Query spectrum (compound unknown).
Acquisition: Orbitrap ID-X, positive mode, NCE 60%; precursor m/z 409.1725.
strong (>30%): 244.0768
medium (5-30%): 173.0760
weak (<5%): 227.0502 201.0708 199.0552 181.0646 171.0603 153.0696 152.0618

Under [M+H]+, neutral M equals 409.1725 - 1.0073 = 408.1652 Da.
For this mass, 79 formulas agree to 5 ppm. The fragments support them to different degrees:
C24H22F2N2O2 +0.7 ppm, 100%
C11H21F5N8O3 -1.1 ppm, 99%
C21H23F3N2O3 -2.1 ppm, 100%
Same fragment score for C24H22F2N2O2 and C21H23F3N2O3; reported formula C24H22F2N2O2 (error +0.7 ppm, RDBE 14).
Product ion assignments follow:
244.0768 C14H11FNO2+, loss of C10H12FN
199.0552 C13H8FO+, loss of C11H15FN2O
173.0760 C12H10F+, loss of C12H13FN2O2
Candidate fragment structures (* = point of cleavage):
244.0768 *Cc1ccc(Oc2ccc(C(N)=O)cc2F)cc1
199.0552 *Cc1ccc(Oc2ccc(*)cc2F)cc1
ID: NC(=O)c1ccc(Oc2ccc(CN3CCCC3c3cccc(F)c3)cc2)c(F)c1  FORMULA: C24H22F2N2O2
This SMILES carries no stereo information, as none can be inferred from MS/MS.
